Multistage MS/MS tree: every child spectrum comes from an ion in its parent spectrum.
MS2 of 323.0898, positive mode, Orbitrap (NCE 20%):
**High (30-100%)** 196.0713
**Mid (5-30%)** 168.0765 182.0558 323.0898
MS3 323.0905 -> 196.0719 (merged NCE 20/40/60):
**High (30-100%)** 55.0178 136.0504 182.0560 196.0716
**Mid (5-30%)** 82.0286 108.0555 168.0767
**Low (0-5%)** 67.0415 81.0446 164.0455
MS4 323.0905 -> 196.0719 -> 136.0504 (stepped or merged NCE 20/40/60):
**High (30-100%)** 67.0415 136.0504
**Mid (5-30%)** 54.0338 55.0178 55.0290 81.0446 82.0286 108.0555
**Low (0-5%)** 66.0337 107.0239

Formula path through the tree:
C14H16ClN4O3+ -(C6H6ClN)-> C8H10N3O3+ -(C2H4O2)-> C6H6N3O+
Precursor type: [M+H]+. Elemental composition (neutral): C14H15ClN4O3. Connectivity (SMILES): COCc1cc(=O)n(CC(=O)Nc2ccc(Cl)cc2)c(N)n1. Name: 2-[2-AMINO-4-(METHOXYMETHYL)-6-OXO-1,6-DIHYDROPYRIMIDIN-1-YL]-N-(4-CHLOROPHENYL)ACETAMIDE.
